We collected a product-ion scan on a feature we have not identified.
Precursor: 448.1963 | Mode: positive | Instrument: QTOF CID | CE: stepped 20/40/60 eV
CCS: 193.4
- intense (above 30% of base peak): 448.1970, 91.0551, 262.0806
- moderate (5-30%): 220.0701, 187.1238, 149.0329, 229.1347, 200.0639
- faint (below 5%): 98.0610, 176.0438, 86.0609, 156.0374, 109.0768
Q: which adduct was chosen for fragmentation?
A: [M+H]+
Q: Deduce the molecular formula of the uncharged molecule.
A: C22H24F3N5O2
Q: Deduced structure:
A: Cc1nn(Cc2ccccc2)c(C)c1C1COCCN1C(=O)Cn1ccc(C(F)(F)F)n1
